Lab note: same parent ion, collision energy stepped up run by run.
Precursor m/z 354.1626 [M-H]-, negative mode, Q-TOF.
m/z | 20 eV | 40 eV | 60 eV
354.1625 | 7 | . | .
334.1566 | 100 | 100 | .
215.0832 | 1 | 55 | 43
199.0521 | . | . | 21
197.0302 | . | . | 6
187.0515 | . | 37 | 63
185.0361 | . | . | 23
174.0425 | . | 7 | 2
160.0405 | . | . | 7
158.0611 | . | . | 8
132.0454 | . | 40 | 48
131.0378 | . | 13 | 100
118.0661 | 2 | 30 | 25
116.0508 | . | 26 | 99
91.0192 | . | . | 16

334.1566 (C20H20N3O2-) rules the low-energy spectrum, and 131.0378 (C8H5NO-) rules the high-energy one.
formula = C20H22FN3O2
smiles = CC(=O)Nc1cc(C(=O)NCC(C)N2CCc3ccccc32)ccc1F
name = N-[2-(2,3-dihydro-1H-indol-1-yl)propyl]-3-acetamido-4-fluorobenzamide
